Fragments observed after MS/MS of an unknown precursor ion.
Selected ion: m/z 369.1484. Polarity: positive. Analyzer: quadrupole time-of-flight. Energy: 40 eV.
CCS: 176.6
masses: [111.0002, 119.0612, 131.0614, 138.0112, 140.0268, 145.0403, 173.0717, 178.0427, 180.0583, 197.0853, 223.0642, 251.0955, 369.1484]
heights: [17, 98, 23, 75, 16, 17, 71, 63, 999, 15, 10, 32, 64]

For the [M+H]+ case the neutral comes to 369.1484 - 1.0073 = 368.1411 Da.
How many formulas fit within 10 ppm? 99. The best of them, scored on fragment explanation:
C15H18F2N6O3 +0.8 ppm, 100%
C13H20F4N6S +1.3 ppm, 100%
C20H21ClN4O +2.0 ppm, 100%
The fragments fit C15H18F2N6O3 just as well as C20H21ClN4O, but the true formula is C20H21ClN4O (+2.0 ppm, RDBE 12).
Sub-formulas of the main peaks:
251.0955 C13H16ClN2O+, loss of C7H6N2
180.0583 C10H11ClN+, loss of C10H11N3O
178.0427 C10H9ClN+, loss of C10H13N3O
173.0717 C10H9N2O+, loss of C10H13ClN2
138.0112 C7H5ClN+, loss of C13H17N3O
119.0612 C7H7N2+, loss of C13H15ClN2O
Here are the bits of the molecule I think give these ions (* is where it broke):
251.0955 *CCC(=O)NC1CCN(c2cccc(Cl)c2)C1
180.0583 *C1CCN(c2cccc(Cl)c2)C1
178.0427 *C1CCN(c2cccc(Cl)c2)C1
173.0717 *C(=O)CCn1cnc2ccccc21
The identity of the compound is O=C(CCn1cnc2ccccc21)NC1CCN(c2cccc(Cl)c2)C1, formula C20H21ClN4O.
